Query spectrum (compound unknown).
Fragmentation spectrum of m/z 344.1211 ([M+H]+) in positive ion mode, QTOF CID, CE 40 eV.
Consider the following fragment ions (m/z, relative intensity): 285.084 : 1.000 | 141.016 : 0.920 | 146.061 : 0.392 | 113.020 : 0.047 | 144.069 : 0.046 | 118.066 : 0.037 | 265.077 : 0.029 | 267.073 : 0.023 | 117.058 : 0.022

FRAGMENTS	285.084 C16H11F2N2O+; 141.016 C7H3F2O+; 118.066 C8H8N+; 113.020 C6H3F2+
FORMULA	C18H15F2N3O2
RDBE	12
SMILES	CNC(=O)Cn1ccc2ccc(NC(=O)c3cccc(F)c3F)cc21
